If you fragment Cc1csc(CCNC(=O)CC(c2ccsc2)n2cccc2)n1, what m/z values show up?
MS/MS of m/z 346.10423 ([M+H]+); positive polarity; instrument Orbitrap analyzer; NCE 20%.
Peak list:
- 126.03695: 0.550
- 137.00540: 0.137
- 143.06339: 0.114
- 154.03215: 0.037
- 162.03717: 0.078
- 168.04768: 0.981
- 169.04289: 1.000
- 279.06257: 0.729
- 346.10409: 0.783
